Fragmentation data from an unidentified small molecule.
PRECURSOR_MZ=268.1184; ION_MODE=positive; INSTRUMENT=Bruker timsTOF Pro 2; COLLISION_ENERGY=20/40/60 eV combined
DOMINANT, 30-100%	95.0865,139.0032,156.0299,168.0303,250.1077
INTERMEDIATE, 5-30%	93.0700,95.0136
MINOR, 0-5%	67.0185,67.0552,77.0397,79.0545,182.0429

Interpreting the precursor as [M+H]+ gives M = 268.1184 - 1.0073, i.e. 267.1111 Da.
Tolerance 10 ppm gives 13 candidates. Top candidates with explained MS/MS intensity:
C13H17NO5 +1.7 ppm, 100%
C11H19F2NO2S +2.5 ppm, 95%
C14H13N5O -3.3 ppm, 68%
C8H18ClN5O3 +4.9 ppm, 77%
C14H18FNOS +6.8 ppm, 95%
Most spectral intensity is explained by C13H17NO5; it sits at +1.7 ppm with RDBE 6.
Sub-formulas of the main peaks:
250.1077 C13H16NO4+, loss of water (H2O)
168.0303 C7H6NO4+, loss of C6H12O
156.0299 C6H6NO4+, loss of C7H12O
139.0032 C6H3O4+, loss of C7H15NO
95.0865 C7H11+, loss of C6H7NO5
95.0136 C5H3O2+, loss of C8H15NO3
93.0700 C7H9+, loss of C6H9NO5
67.0552 C5H7+, loss of C8H11NO5
Matched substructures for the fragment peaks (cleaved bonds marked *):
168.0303 *CNC(=O)c1ccc(C(=O)O)o1
156.0299 *NC(=O)c1ccc(C(=O)O)o1
139.0032 *C(=O)c1ccc(C(=O)O)o1
95.0865 *CC1CCCCC1*
Taken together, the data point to O=C(O)c1ccc(C(=O)NCC2CCCCC2O)o1 (C13H17NO5).
